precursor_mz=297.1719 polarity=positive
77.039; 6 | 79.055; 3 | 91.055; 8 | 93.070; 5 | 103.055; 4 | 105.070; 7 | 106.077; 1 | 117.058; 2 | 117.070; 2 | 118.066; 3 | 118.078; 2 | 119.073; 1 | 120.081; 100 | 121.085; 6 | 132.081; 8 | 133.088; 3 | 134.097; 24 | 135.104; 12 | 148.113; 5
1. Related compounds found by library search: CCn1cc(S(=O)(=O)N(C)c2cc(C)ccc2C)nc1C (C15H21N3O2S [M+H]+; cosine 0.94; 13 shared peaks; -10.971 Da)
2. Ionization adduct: [M+H]+
3. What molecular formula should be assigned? C17H20N4O
4. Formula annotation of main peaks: 148.113 C10H14N+, 135.104 C9H13N+, 134.097 C9H12N+, 132.081 C9H10N+, 120.081 C8H10N+, 105.070 C8H9+, 91.055 C7H7+, 77.039 C6H5+
5. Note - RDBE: 10
6. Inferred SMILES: Cc1ccc(C)c(N(C)Cc2cc(-c3cnn(C)c3)no2)c1
7. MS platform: Bruker timsTOF Pro 2
8. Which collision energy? 60 eV
9. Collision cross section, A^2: 177.1
